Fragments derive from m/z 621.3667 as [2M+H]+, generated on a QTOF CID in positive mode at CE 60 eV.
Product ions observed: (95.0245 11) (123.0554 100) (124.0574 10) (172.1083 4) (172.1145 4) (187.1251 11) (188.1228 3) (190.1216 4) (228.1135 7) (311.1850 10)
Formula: C18H22N4O
Groups: amide, tertiary amine, benzene ring, pyrrolidine, pyrazole
Name: 9-(1-ethyl-1H-pyrazole-4-carbonyl)-3,9-diazatricyclo[8.4.0.0,3,7]tetradeca-1(14),10,12-triene
Smiles: CCn1cc(C(=O)N2CC3CCCN3Cc3ccccc32)cn1
